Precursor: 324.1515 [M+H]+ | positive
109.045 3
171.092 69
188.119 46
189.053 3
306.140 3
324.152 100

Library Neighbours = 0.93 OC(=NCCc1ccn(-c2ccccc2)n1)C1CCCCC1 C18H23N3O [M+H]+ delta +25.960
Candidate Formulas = C21H22ClN (+0.5 ppm), C19H18FN3O (+2.6 ppm), C13H23ClFN3O3 (+9.4 ppm); 37 CHNOPSFCl formulas within 10 ppm
Formula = C19H18FN3O
Fragments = 306.140 C19H17FN3+; 171.092 C11H11N2+
Smiles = c1ccc(-n2ccc(CCNC(=O)Cc3ccccc3F)n2)cc1
Instrument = Bruker timsTOF Pro 2
Collision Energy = 20 eV
Ccs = 173.8
